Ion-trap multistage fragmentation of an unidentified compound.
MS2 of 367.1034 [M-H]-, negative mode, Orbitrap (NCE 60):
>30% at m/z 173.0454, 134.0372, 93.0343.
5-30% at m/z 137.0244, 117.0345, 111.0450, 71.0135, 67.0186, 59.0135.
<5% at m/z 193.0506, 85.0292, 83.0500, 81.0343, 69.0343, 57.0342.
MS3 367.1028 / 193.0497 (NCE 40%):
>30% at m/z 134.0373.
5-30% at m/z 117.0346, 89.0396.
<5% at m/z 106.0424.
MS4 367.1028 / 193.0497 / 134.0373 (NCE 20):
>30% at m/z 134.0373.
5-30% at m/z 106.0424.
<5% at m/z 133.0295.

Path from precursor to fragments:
C17H19O9-, minus C7H10O5 gives C10H9O4-, minus C2H3O2 gives C8H6O2-
Question: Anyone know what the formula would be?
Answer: C17H20O9
Question: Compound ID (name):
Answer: 4-Feruloylquinic acid
Question: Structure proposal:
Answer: COc1cc(C=CC(=O)OC2C(O)CC(O)(C(=O)O)CC2O)ccc1O
Question: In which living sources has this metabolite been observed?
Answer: Coffea canephora, Coffea arabica
